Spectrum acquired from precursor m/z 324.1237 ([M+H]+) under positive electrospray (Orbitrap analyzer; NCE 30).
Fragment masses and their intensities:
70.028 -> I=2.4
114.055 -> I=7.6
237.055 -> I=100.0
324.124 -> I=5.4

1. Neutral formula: C19H17NO4
2. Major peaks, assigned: 237.055 C15H9O3+, 114.055 C5H8NO2+
3. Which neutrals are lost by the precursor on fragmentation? C4H9NO (morpholine) to 237.055
4. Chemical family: Phenylpropanoids and polyketides > 2-arylbenzofuran flavonoids
5. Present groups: amide, phenol, benzene ring, morpholine, furan
6. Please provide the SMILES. O=C(c1c(-c2ccccc2)oc2ccc(O)cc12)N1CCOCC1
